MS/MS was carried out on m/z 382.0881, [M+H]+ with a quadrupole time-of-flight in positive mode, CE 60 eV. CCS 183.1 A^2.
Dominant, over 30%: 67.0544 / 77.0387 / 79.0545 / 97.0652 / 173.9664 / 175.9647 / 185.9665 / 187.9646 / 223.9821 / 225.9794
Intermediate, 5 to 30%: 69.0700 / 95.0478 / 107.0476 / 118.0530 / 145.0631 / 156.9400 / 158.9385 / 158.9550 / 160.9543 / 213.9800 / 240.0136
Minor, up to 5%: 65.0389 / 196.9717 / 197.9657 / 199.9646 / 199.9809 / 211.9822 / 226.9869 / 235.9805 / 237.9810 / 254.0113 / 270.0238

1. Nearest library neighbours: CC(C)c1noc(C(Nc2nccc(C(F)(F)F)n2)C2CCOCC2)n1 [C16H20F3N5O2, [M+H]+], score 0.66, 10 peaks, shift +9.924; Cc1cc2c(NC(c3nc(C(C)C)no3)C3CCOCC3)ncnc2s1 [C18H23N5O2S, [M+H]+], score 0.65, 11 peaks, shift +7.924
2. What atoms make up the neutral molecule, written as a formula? C15H20BrN5O2
3. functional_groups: pyrimidine; aryl bromide
4. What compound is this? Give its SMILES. CC(C)c1noc(C(Nc2ncc(Br)cn2)C2CCOCC2)n1
5. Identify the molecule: 5-bromo-N-[(oxan-4-yl)[3-(propan-2-yl)-1,2,4-oxadiazol-5-yl]methyl]pyrimidin-2-amine
